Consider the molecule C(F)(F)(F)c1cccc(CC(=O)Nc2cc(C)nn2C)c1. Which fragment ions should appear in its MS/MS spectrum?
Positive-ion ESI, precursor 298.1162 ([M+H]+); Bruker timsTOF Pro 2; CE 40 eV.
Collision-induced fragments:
95.061 9 C5H7N2+
97.064 12
112.087 100 C5H10N3+
113.071 2
138.067 3 C6H8N3O+
159.042 25 C8H6F3+
CCS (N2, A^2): 166.7
